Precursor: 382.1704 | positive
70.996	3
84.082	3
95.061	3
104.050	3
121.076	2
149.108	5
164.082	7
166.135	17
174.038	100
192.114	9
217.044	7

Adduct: [M+H]+
What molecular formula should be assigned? C20H23N5OS
Write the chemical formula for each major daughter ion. 217.044 C11H9N2OS+, 192.114 C10H14N3O+, 174.038 C10H8NS+, 166.135 C9H16N3+, 164.082 C8H10N3O+, 149.108 C9H13N2+, 84.082 C5H10N+
What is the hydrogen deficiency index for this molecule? 12
Report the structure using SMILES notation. O=C(NCc1csc(-c2ccccc2)n1)N1CCC(c2ccnn2C)CC1
Instrument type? Bruker timsTOF Pro 2
CE: 40 eV
Collision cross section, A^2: 197.6
